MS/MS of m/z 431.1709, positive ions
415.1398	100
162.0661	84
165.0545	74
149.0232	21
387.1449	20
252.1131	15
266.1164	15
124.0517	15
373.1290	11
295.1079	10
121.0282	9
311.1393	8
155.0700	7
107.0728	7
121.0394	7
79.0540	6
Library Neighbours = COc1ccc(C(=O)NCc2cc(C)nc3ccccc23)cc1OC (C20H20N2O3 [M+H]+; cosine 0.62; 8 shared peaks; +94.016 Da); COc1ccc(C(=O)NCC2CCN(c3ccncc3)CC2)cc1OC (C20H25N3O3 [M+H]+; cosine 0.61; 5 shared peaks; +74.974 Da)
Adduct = [M+H]+
Formula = C24H22N4O4
Smiles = COc1ccc(C(=O)Nc2ccc(-n3c(C)nc4ncccc4c3=O)cc2C)cc1OC
Instrument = Orbitrap ID-X
Collision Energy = NCE 60%
